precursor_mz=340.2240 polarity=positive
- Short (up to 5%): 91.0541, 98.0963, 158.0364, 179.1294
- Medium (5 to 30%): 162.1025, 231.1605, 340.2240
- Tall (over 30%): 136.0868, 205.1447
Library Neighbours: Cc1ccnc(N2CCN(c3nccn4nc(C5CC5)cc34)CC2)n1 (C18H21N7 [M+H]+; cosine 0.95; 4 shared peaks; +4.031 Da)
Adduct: [M+H]+
Candidate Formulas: C18H25N7 (-1.2 ppm), C17H35ClFNS (+1.3 ppm), C16H34ClNO4 (-2.7 ppm), C15H31F2N3OS (+3.3 ppm); 11 CHNOPSFCl formulas within 5 ppm
Formula: C18H25N7
Groups: piperazine; pyrrolidine; pyrimidine
Smiles: Cc1ccc(N2CCN(c3nc(C)cc(N4CCCC4)n3)CC2)nn1
Name: 4-methyl-2-[4-(6-methylpyridazin-3-yl)piperazin-1-yl]-6-(pyrrolidin-1-yl)pyrimidine
Instrument: Orbitrap ID-X
Collision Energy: NCE 45%
